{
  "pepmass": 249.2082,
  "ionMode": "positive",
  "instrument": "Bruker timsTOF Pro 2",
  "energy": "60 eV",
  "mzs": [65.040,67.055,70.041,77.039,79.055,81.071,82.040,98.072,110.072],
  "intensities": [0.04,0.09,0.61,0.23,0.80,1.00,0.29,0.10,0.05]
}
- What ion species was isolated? [M+H]+
- Molecular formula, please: C14H24N4
- Proposed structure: CCn1nncc1CNC1CC2(CCCCC2)C1
